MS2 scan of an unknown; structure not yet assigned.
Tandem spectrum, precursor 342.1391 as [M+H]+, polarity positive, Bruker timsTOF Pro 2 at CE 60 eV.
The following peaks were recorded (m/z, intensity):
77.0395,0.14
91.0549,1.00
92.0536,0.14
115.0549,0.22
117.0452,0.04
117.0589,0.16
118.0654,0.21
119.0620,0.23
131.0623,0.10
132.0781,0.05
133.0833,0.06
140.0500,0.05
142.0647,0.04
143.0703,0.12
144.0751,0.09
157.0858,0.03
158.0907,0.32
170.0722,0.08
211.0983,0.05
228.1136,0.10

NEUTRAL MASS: 341.1310
PRECURSOR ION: C17H20N5OS+
FORMULA: C17H19N5OS
RDBE: 11
GROUPS: amide, benzene ring, thiazole
SMILES: Cc1nc(C(=O)N(C)c2nccs2)nn1-c1ccccc1C(C)C
